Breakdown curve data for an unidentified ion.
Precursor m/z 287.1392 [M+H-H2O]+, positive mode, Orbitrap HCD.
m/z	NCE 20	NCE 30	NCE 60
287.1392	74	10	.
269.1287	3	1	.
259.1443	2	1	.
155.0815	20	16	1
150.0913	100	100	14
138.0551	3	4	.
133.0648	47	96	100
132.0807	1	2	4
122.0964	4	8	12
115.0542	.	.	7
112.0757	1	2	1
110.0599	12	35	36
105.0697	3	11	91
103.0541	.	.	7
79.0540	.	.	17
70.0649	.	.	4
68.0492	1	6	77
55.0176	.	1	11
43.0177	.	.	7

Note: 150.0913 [C9H12NO+] is the top peak at low CE, replaced by 133.0648 [C9H9O+] once the energy is high.
{"formula": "C16H20N2O4", "smiles": "Cc1noc(C)c1CC(=O)NCC1(O)CCCc2occc21"}
